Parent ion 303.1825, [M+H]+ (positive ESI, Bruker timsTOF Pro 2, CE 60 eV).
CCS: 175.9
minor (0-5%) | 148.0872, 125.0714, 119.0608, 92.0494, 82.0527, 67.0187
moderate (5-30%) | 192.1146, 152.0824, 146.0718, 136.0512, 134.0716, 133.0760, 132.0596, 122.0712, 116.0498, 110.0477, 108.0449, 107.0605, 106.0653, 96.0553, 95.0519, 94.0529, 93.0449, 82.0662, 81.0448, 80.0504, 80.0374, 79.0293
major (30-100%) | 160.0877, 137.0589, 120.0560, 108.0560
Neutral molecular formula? C16H22N4O2. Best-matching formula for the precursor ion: C16H23N4O2+. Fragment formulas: 160.0877 C9H10N3+, 120.0560 C6H6N3+, 108.0560 C5H6N3+. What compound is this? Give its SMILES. COC1CC(CNC(=O)C=C2CCC2)N(c2ccncn2)C1. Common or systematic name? 2-cyclobutylidene-N-{[(2R,4R)-4-methoxy-1-(pyrimidin-4-yl)pyrrolidin-2-yl]methyl}acetamide.
